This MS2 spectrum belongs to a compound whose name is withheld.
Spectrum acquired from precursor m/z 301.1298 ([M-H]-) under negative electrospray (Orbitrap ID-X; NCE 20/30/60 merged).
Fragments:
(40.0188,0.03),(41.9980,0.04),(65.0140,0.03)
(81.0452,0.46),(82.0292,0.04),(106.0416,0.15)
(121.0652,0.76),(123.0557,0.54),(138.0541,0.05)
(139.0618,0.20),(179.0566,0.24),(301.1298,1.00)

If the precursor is [M-H]-, then M = 301.1298 + 1.0073 = 302.1371 Da.
Got 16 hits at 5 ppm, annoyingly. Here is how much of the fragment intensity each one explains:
C10H19ClN8O +0.1 ppm, 90%
C9H19N8O2P +0.7 ppm, 100%
C15H18N4O3 -2.7 ppm, 100%
Tie-break: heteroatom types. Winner C15H18N4O3 (-2.7 ppm, RDBE 9); runner-up C9H19N8O2P needs more element kinds.
The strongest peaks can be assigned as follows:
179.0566 C7H7N4O2-, loss of C8H10O
139.0618 C5H7N4O-, loss of C10H10O2
138.0541 C5H6N4O-, loss of C10H11O2
121.0652 C8H9O-, loss of C7H8N4O2
81.0452 C4H5N2-, loss of C11H12N2O3
41.9980 CNO-, loss of C14H17N3O2; cyanate
The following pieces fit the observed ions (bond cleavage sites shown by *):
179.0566 *CC(=O)NNC(=O)c1cc(C)[nH]n1
139.0618 *NNC(=O)c1cc(C)[nH]n1
138.0541 *NNC(=O)c1cc(C)[nH]n1
121.0652 *Oc1ccc(CC)cc1
Candidate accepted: CCc1ccc(OCC(=O)NNC(=O)c2cc(C)[nH]n2)cc1, C15H18N4O3.
